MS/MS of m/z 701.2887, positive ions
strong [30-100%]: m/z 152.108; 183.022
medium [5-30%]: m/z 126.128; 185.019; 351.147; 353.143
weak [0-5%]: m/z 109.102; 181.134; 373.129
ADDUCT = [2M+H]+
FORMULA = C18H23ClN2O3
SMILES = O=C(NCc1cc(Cl)c2c(c1)OCCO2)N1CCC2(CCCC2)C1
INSTRUMENT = Bruker timsTOF Pro 2
COLLISION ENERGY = 60 eV
CCS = 260.7
